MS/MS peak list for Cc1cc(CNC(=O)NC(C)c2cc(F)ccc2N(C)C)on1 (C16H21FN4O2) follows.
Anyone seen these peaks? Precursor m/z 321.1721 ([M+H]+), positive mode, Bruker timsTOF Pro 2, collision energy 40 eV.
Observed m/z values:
125.065   3% [C7H8FN+] | 136.057   44% [C8H7FN+] | 140.088   4% [C8H11FN+] | 150.072   4% [C9H9FN+] | 151.080   68% [C9H10FN+] | 166.104   100% [C10H13FN+]
CCS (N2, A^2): 172.6
